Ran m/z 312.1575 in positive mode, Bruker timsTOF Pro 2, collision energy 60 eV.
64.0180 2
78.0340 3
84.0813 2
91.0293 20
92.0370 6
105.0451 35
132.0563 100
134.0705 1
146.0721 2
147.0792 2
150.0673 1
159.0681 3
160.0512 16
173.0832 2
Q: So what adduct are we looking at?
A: [M+H]+
Q: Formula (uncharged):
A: C15H17N7O
Q: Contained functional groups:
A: amide; pyridine; pyrrolidine; imidazole
Q: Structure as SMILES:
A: Cc1nc2c(C(=O)N3CCCC3Cn3ccnn3)ccnc2[nH]1
